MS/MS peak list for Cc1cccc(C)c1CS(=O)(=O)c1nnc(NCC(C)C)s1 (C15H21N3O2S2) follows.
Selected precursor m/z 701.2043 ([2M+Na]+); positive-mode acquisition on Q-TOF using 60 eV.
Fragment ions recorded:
Dominant | 119.0857 [C9H11+]
Intermediate | 121.0740,180.0562 [C6H11N3NaS+]
